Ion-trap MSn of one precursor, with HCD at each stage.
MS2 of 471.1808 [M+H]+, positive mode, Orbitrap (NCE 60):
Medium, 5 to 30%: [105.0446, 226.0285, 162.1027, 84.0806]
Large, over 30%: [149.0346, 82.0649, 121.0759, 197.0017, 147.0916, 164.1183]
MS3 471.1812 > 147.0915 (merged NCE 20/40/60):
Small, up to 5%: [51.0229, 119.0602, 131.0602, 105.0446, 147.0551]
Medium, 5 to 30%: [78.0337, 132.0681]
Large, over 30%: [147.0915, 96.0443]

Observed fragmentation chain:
C22H27N6O4S+ -(C13H16N4O4S)-> C9H11N2+
1. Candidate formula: C22H26N6O4S
2. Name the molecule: 1-(1-{[5-(1H-PYRAZOL-5-YL)FURAN-2-YL]SULFONYL}PIPERIDINE-4-CARBONYL)-4-(PYRIDIN-2-YL)PIPERAZINE
3. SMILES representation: O=C(C1CCN(S(=O)(=O)c2ccc(-c3ccn[nH]3)o2)CC1)N1CCN(c2ccccn2)CC1
